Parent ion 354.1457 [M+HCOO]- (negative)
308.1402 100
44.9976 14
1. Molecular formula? C18H19N3O2
2. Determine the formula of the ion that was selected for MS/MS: C19H20N3O4-
3. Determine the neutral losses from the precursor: CH2O2 (formic acid from the adduct) to 308.1402
4. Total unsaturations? 11
5. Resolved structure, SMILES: O=C(NCC1CC(=O)N(Cc2ccccc2)C1)c1cccnc1
6. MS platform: Orbitrap ID-X
7. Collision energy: NCE 20
